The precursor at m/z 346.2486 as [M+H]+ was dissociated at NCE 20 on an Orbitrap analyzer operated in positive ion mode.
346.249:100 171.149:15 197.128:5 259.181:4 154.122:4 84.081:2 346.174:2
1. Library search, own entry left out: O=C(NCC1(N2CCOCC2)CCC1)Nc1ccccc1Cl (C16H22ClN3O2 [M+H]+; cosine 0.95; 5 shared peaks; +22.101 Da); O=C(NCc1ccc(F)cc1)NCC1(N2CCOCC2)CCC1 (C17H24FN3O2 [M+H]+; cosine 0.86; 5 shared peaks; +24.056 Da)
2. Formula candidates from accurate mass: C20H31N3O2 (-0.9 ppm), C15H32ClN7 (+1.6 ppm), C13H31N9S (-2.9 ppm), C13H28FN9O (+3.6 ppm), C17H32FN3O3 (-4.2 ppm); 7 CHNOPSFCl formulas within 5 ppm
3. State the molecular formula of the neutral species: C20H31N3O2
4. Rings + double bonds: 7
5. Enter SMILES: CC(C)(C)c1ccc(NC(=O)NCC2(N3CCOCC3)CCC2)cc1
